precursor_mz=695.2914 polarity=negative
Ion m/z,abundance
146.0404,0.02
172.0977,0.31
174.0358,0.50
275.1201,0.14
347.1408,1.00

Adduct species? [2M-H]-. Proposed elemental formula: C18H21FN2O4. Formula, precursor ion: C36H41F2N4O8-. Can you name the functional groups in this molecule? carboxylic acid, amide, benzene ring, indole, aryl fluoride. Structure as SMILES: c1[nH]c2ccc(F)cc2c1CC(=O)N(CCC(=O)O)CC1CCCO1. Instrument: Bruker timsTOF Pro 2. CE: 40 eV. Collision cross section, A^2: 239.3.
